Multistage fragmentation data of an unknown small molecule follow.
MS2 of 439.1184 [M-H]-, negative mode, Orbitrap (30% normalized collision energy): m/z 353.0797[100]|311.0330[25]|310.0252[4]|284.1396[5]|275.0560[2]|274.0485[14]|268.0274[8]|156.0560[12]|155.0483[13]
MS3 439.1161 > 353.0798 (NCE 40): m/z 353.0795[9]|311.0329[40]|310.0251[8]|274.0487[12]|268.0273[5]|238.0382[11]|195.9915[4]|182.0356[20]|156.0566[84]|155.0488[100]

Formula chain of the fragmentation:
C22H20ClN4O4- -(C4H6O2)-> C18H14ClN4O2-
Question: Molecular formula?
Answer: C22H21ClN4O4
Question: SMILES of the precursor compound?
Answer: n1oc(-c2cnc(OC(C)C)c(Cl)c2)nc1-c1cccc2c1ccn2CCCC(=O)O
